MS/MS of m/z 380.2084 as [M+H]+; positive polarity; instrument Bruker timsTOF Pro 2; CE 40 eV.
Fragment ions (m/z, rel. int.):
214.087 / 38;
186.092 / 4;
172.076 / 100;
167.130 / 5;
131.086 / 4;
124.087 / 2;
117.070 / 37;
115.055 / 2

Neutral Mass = 379.2008
Precursor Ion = C21H26N5O2+
Fragments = 214.087 C13H12NO2+; 186.092 C12H12NO+; 172.076 C11H10NO+; 167.130 C8H15N4+
Formula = C21H25N5O2
Rdbe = 12
Groups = amide; aniline nitrogen; benzene ring; piperazine; pyrazole
Smiles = c1(C)ccc(-c2cnc(CCC(=O)N3CCN(c4cnn(C)c4)CC3)o2)cc1
